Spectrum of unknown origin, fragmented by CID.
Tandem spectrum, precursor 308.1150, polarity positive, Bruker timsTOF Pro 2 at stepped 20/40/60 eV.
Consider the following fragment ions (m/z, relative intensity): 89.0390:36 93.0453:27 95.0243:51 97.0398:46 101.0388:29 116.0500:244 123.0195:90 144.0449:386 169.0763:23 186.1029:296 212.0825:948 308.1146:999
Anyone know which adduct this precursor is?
[M+H]+
Monoisotopic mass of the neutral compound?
307.1069
Peak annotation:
212.0825 C12H10N3O+; 186.1029 C11H12N3+; 123.0195 C5H3N2O2+; 97.0398 C4H5N2O+; 95.0243 C4H3N2O+
Write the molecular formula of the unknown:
C16H13N5O2
Can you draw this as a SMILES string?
c1(=O)ccc(C(=O)Nc2cccc(-c3ccnc(C)n3)c2)n[nH]1
